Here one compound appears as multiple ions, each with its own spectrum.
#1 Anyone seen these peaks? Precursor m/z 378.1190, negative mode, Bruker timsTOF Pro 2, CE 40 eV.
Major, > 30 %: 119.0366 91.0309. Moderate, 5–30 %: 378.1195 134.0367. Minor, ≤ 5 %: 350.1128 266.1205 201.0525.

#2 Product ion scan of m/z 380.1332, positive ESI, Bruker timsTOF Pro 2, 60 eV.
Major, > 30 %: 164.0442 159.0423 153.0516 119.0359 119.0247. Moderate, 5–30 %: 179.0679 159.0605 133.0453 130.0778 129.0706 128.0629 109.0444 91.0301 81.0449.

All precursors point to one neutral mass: 379.1263 from 378.1190 as [M-H]-; 379.1259 from 380.1332 as [M+H]+.
FORMULA: C17H16F3N5O2
FRAGMENTS: from the [M+H]+ precursor, 159.0423 C8H6F3+; 153.0516 C9H7F2+; 109.0444 C7H6F+
SMILES: c1(CC(CO)CNC(=O)c2ccc3[nH]nnc3n2)ccc(C(F)(F)F)cc1
NAME: N-(3-hydroxy-2-{[4-(trifluoromethyl)phenyl]methyl}propyl)-1H-[1,2,3]triazolo[4,5-b]pyridine-5-carboxamide
